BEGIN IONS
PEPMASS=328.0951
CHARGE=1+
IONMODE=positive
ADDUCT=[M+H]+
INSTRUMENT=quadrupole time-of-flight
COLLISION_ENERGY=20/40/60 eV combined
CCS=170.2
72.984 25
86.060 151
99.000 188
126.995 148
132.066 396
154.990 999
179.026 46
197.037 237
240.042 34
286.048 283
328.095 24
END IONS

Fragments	286.048 C12H13ClNO5+; 154.990 C7H4ClO2+; 132.066 C5H10NO3+
Formula	C15H18ClNO5
Rdbe	7
Groups	carboxylic acid, amide, benzene ring, morpholine, aryl chloride
Smiles	C(C)(C)Oc1ccc(Cl)cc1C(=O)N1CCOC(C(=O)O)C1
